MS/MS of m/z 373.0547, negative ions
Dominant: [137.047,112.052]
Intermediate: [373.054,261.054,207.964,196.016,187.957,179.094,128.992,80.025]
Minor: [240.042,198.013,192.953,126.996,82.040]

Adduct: [M-H]-
Neutral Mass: 374.0616
Formula: C14H16ClFN4O3S
Fragments: 207.964 C6H4ClFNO2S-, 192.953 C6H3ClFO2S-, 187.957 C6H3ClNO2S-, 179.094 C8H11N4O-, 137.047 C5H5N4O-, 128.992 C6H3ClF-, 112.052 C4H6N3O-, 80.025 C3H2N3-
Smiles: COCc1nc2n(n1)CCCC2NS(=O)(=O)c1cccc(Cl)c1F
Instrument: Bruker timsTOF Pro 2
Collision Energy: 40 eV
Ccs: 179.5
